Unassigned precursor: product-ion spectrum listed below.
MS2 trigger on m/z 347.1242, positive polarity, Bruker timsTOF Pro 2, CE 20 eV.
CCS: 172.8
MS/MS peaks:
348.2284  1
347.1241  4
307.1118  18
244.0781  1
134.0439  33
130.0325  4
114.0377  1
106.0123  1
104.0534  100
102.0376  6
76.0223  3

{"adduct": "[M+H]+", "neutral_mass": "346.1163", "precursor_ion": "C15H21F2N2O3S+", "fragments": "307.1118 C15H19N2O3S+; 104.0534 C4H10NS+; 102.0376 C4H8NS+", "formula": "C15H20F2N2O3S", "rdbe": "6", "groups": "methoxy; urea; thioether; benzene ring", "name": "N-{2-[3-(difluoromethoxy)-4-methoxyphenyl]ethyl}thiomorpholine-4-carboxamide", "smiles": "c1cc(CCNC(=O)N2CCSCC2)cc(OC(F)F)c1OC"}
